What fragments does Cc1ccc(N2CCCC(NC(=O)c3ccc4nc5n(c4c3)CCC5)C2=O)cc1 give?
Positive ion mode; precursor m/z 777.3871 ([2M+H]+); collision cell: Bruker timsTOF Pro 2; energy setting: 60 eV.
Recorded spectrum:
big peaks [30-100%]	389.1978 [C23H25N4O2+]
mid-size peaks [5-30%]	202.0985 [C11H12N3O+] 185.0717 [C11H9N2O+] 160.1130 [C11H14N+]
